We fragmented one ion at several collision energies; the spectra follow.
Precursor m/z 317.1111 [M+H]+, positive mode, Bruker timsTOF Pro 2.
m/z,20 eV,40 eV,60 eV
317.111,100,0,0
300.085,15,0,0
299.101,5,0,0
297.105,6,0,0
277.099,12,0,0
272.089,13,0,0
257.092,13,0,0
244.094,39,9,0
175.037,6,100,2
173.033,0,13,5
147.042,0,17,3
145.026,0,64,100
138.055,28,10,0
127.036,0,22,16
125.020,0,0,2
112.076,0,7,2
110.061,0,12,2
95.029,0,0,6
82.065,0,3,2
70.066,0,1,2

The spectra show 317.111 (C14H16F3N2O3+) as the strongest signal at low energy, with 145.026 (C7H4F3+) taking its place at high energy.
fragments: 300.085 C14H13F3NO3+, 277.099 C14H14FN2O3+, 272.089 C13H13F3NO2+, 257.092 C14H13N2O3+, 244.094 C12H13F3NO+, 175.037 C8H6F3O+, 147.042 C7H6F3+, 145.026 C7H4F3+
formula: C14H15F3N2O3
smiles: NC(=O)C1CCN(C(=O)COc2cccc(C(F)(F)F)c2)C1
